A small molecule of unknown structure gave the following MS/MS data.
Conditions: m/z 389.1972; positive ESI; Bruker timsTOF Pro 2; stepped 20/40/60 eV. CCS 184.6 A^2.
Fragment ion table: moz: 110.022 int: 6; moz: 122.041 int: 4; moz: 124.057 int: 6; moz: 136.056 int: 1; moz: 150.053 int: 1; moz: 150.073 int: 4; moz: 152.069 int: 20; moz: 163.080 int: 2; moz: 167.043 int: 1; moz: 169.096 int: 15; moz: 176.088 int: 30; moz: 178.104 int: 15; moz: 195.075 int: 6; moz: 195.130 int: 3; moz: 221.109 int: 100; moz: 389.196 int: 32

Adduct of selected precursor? [M+H]+. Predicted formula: C18H24F4N4O. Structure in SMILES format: O=C(NCC1CCN(c2ccc(F)cc2)C1)NC1CCN(CC(F)(F)F)C1.
